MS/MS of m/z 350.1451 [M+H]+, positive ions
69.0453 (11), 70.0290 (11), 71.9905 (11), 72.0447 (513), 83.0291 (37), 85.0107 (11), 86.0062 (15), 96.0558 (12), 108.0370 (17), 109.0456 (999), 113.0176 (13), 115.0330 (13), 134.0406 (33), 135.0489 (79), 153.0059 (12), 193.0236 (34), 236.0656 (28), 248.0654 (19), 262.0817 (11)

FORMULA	C16H20FN5OS
FRAGMENTS	193.0236 C9H6FN2S+; 109.0456 C7H6F+; 72.0447 C3H6NO+
GROUPS	urea; benzene ring; piperazine; aryl fluoride
SMILES	CN(C)C(=O)N1CCN(c2nnc(Cc3ccccc3F)s2)CC1
INSTRUMENT	Bruker timsTOF Pro 2
COLLISION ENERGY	60 eV
CCS	179.7
